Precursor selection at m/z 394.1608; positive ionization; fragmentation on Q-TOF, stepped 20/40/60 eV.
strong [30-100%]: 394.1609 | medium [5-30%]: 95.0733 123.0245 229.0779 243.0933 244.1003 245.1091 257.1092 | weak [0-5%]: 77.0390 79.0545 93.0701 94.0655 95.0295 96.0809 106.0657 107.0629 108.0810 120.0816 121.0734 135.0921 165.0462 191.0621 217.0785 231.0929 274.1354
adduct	[M+H]+
formula	C19H24FN3O3S
groups	sulfonamide, benzene ring, piperidine, aryl fluoride
smiles	CCCCS(=O)(=O)N1CCC2(CC1)CC2c1nnc(-c2cccc(F)c2)o1
